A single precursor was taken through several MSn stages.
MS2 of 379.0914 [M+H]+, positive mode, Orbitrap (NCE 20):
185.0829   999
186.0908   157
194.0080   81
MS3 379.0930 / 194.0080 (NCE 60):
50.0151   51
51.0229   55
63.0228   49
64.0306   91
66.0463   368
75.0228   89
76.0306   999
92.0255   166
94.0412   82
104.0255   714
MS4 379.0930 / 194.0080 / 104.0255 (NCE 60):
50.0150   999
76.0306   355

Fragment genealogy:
C20H15N2O6+, minus C12H11NO gives C8H4NO5+, minus CNO4 gives C7H4O+
1. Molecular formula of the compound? C20H14N2O6
2. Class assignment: Anilides
3. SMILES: O=C(Nc1ccc(Oc2ccccc2)cc1)c1cccc([N+](=O)[O-])c1C(=O)O
